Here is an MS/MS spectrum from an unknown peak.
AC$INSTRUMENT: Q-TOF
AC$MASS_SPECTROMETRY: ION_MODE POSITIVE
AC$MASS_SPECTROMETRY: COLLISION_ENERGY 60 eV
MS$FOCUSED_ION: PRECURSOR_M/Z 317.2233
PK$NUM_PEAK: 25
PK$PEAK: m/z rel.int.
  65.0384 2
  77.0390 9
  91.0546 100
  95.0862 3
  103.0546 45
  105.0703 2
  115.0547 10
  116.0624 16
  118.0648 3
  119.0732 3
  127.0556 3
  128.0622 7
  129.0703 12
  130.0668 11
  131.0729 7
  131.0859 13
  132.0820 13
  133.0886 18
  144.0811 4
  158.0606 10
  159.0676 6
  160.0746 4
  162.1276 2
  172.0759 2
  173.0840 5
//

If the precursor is [M+H]+, then M = 317.2233 - 1.0073 = 316.2160 Da.
Neutral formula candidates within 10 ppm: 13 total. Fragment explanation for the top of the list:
C12H28N8S +0.8 ppm, 45%
C19H28N2O2 +3.0 ppm, 94%
C12H25FN8O +7.9 ppm, 68%
C14H26F2N6 -8.5 ppm, 55%
C24H28 -9.7 ppm, 71%
The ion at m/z 133.0886 discriminates the candidates: C19H28N2O2 gives C9H11N+, while C24H28 offers no subformula.
Note: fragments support C19H28N2O2 best. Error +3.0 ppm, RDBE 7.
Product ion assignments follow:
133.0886 C9H11N+, loss of C10H18NO2
132.0820 C9H10N+, loss of C10H19NO2
131.0859 C10H11+, loss of C9H18N2O2
130.0668 C9H8N+, loss of C10H21NO2
129.0703 C10H9+, loss of C9H20N2O2
116.0624 C9H8+, loss of C10H21N2O2
115.0547 C9H7+, loss of C10H22N2O2
103.0546 C8H7+, loss of C11H22N2O2
91.0546 C7H7+, loss of C12H22N2O2
Substructures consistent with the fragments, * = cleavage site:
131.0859 *CC1(c2ccccc2)CC1
129.0703 *CC1(c2ccccc2)CC1
116.0624 *C1(c2ccccc2)CC1
115.0547 *C1(c2ccccc2)CC1
The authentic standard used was 1-[2-(2-hydroxyethyl)cyclopentyl]-3-methyl-3-[(1-phenylcyclopropyl)methyl]urea, C19H28N2O2, SMILES CN(CC1(c2ccccc2)CC1)C(=O)NC1CCCC1CCO.
